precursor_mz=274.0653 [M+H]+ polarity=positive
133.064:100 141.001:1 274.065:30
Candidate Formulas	C13H11N3O2S (+3.0 ppm), C8H17FNO4PS (-7.2 ppm), C15H9F2NO2 (-7.7 ppm); 34 CHNOPSFCl formulas within 10 ppm
Formula	C13H11N3O2S
Groups	sulfonamide; benzene ring; imidazole
Smiles	O=S(=O)(Nc1nc2ccccc2[nH]1)c1ccccc1
Name	N-(1H-1,3-benzodiazol-2-yl)benzenesulfonamide
Instrument	Bruker timsTOF Pro 2
Collision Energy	20 eV
Ccs	154.2
